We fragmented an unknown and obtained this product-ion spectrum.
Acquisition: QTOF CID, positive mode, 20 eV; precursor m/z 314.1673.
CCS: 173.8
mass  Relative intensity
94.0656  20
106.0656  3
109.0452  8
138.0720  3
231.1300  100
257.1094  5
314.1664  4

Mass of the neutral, [M+H]+ basis: 314.1673 - 1.0073 = 313.1600 Da
There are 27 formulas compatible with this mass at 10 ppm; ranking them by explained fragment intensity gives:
C18H20FN3O +3.1 ppm, 100%
C11H17F2N9 +8.1 ppm, 97%
C8H18F3N9O +4.4 ppm, 90%
C13H23N5O2S +8.9 ppm, 89%
C12H28ClN3O2S +3.0 ppm, 76%
Given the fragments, C18H20FN3O is the most plausible formula (+3.1 ppm; RDBE 10).
My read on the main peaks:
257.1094 C15H14FN2O+, loss of C3H7N
231.1300 C14H16FN2+, loss of C4H5NO
109.0452 C7H6F+, loss of C11H15N3O; fluorobenzyl
94.0656 C6H8N+, loss of C12H13FN2O
On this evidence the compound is 3-cyclopropyl-1-[(4-fluorophenyl)methyl]-1-[2-(pyridin-2-yl)ethyl]urea (C18H20FN3O), SMILES O=C(NC1CC1)N(CCc1ccccn1)Cc1ccc(F)cc1.
